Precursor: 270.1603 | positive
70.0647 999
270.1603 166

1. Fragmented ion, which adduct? [M+H]+
2. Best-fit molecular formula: C16H19N3O
3. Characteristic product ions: 70.0647 = pyrrolinium (proline/pyrrolidine immonium)
4. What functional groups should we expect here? secondary amine; benzene ring; pyrrolidine
5. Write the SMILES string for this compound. c1ccc2c(c1)CCC2Cc1nc(C2CCCN2)no1
6. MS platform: Orbitrap ID-X
7. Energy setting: NCE 15
